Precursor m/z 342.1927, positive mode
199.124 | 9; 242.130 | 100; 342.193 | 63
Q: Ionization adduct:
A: [M+H]+
Q: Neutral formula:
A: C18H23N5O2
Q: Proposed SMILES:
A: O=C1CN(C(=O)NCc2nccn2CCCc2ccccc2)CCN1
Q: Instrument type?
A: Bruker timsTOF Pro 2
Q: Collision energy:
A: 20 eV
Q: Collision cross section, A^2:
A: 179.8
